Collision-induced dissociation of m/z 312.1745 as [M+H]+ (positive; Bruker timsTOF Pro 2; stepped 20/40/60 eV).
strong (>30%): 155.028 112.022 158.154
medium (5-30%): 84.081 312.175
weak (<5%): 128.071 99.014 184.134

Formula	C15H25N3O2S
Smiles	CC(C)COC1CCN(C(=O)NCCc2nccs2)CC1
